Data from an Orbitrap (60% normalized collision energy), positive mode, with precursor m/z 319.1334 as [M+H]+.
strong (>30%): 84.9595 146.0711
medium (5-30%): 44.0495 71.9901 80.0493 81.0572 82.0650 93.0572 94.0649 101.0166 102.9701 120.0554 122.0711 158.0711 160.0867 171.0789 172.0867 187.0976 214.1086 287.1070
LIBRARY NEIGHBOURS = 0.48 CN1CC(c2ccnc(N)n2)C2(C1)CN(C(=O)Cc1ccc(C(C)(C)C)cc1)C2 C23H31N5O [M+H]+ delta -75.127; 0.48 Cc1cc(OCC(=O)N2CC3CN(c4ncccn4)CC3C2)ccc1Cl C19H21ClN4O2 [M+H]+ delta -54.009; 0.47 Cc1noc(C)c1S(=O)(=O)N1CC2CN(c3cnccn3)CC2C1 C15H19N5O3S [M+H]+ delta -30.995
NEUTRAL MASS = 318.1263
FORMULA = C14H18N6OS
SMILES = COCc1nsc(N2CC3CN(c4cnccn4)CC3C2)n1
